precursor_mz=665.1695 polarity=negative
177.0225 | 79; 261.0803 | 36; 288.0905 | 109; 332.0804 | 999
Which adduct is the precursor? [2M-H]-. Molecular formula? C16H16ClN3O3. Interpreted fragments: 332.0804 C16H15ClN3O3-; 288.0905 C15H15ClN3O-; 177.0225 C9H6ClN2-. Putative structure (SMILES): CC(NC(=O)c1cnn(-c2cccc(Cl)c2)c1)(C(=O)O)C1CC1. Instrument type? Bruker timsTOF Pro 2. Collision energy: 40 eV. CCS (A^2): 256.1.
